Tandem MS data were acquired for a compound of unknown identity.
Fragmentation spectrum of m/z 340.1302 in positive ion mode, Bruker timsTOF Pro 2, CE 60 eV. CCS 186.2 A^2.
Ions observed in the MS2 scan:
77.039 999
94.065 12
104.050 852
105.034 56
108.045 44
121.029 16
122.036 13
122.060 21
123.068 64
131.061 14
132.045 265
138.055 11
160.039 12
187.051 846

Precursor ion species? [M+H]+
Candidate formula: C18H17N3O4
Candidate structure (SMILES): COc1ccc(NC(=O)c2nn(-c3ccccc3)cc2O)cc1OC
